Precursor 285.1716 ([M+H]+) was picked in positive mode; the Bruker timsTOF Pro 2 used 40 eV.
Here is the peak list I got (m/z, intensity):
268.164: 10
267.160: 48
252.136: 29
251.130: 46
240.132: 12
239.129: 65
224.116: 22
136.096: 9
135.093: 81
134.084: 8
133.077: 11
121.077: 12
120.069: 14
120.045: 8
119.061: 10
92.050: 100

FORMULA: C16H20N4O
GROUPS: amide, pyridine, imidazole
SMILES: Cc1cccc(C(=O)N(C)CC2CCn3ccnc3C2)n1
NAME: N-({5H,6H,7H,8H-imidazo[1,2-a]pyridin-7-yl}methyl)-N,6-dimethylpyridine-2-carboxamide
